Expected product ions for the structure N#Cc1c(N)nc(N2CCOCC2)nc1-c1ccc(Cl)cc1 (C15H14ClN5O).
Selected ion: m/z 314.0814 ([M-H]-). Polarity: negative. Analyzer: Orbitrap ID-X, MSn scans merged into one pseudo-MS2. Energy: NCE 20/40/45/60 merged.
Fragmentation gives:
41.9984 ... 13
65.0144 ... 66
67.0301 ... 17
90.0097 ... 9
135.9959 ... 5
201.0223 ... 5
202.0176 ... 100
245.0229 ... 44
270.0549 ... 43
284.0704 ... 35
296.0702 ... 6
314.0815 ... 75
